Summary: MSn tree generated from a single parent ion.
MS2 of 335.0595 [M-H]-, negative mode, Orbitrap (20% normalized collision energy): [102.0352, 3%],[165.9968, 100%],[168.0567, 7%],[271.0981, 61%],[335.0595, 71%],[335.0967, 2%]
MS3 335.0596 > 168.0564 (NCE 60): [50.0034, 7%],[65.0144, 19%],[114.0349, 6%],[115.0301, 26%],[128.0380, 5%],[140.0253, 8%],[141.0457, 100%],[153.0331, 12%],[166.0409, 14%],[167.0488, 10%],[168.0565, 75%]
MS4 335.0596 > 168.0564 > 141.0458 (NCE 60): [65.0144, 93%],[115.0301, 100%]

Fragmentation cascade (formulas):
C17H11N4O2S- -(C7H5NO2S)-> C10H6N3- -(CHN)-> C9H5N2-
1. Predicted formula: C17H12N4O2S
2. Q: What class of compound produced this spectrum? Sulfanilides
3. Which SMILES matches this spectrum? Cc1ccc(NS(=O)(=O)c2cccc(C#N)c2)c2[nH]cc(C#N)c12
